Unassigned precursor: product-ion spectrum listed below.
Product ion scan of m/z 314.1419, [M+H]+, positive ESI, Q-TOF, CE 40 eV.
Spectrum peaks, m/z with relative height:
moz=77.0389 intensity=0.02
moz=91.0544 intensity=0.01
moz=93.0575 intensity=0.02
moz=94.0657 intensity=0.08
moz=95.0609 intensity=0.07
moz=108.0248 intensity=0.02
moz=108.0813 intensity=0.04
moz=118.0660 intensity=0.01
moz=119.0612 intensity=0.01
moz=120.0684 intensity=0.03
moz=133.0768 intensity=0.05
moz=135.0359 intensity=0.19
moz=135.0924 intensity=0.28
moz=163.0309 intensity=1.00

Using [M+H]+, the arithmetic 314.1419 - 1.0073 gives 313.1346 Da for M.
Searched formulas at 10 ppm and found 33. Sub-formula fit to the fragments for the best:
C13H17F2N5O2 -1.3 ppm, 100%
C16H16FN5O +2.3 ppm, 100%
C14H21FN3O2P -2.9 ppm, 100%
C11H19N7O2S +8.1 ppm, 100%
Spectrum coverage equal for C16H16FN5O and C13H17F2N5O2. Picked C16H16FN5O, +2.3 ppm, RDBE 11.
Interpretation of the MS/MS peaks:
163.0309 C8H4FN2O+, loss of C8H13N3
135.0359 C7H4FN2+, loss of C9H13N3O
108.0813 C7H10N+, loss of C9H7FN4O
95.0609 C5H7N2+, loss of C11H10FN3O
94.0657 C6H8N+, loss of C10H9FN4O
Putative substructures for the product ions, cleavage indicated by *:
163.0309 *C(=O)c1cc(F)cc2[nH]cnc12
135.0359 *c1cc(F)cc2[nH]cnc12
95.0609 *C(*)c1cnn(C)c1
Conclusion: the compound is c1c(C2CCCN2C(=O)c2cc(F)cc3[nH]cnc23)cnn1C, formula C16H16FN5O.
